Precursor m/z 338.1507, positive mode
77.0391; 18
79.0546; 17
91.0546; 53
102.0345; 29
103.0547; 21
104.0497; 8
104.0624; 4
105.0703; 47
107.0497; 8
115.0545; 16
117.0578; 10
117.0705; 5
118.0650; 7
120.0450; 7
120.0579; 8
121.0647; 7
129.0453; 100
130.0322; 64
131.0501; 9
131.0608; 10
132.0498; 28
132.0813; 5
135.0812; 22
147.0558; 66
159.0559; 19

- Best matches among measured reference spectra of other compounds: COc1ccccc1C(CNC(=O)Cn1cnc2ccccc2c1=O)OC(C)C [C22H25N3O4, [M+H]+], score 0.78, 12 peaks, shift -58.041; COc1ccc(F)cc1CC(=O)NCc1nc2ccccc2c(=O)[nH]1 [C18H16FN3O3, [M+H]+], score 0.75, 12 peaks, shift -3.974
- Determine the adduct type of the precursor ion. [M+H]+
- Formulas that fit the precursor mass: C19H19N3O3 (+2.3 ppm), C19H19F4N (-5.8 ppm), C15H25ClFNO4 (-6.5 ppm), C24H19NO (-9.6 ppm), C9H23N9OS2 (-9.7 ppm); 49 CHNOPSFCl formulas within 10 ppm
- What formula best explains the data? C19H19N3O3
- Which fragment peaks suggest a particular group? 91.0546 = benzyl/tropylium; 77.0391 = phenyl
- Molecular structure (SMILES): COc1ccccc1CCNC(=O)Cn1cnc2ccccc2c1=O
- Instrument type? Bruker timsTOF Pro 2
- Collision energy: 60 eV
- CCS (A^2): 179.3
